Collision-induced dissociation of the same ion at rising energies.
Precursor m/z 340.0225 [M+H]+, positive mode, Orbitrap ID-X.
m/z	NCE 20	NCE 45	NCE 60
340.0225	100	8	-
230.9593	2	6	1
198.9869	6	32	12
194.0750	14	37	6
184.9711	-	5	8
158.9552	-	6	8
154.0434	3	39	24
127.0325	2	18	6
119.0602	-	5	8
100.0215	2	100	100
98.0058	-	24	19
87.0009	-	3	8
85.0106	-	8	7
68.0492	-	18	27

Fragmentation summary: 198.9869 C7H8BrN2+; 194.0750 C9H12N3S+; 154.0434 C6H8N3S+; 127.0325 C5H7N2S+; 68.0492 C4H6N+. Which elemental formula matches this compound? C12H14BrN5S. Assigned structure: Brc1cnn(CC2CN(c3nc(C4CC4)ns3)C2)c1.
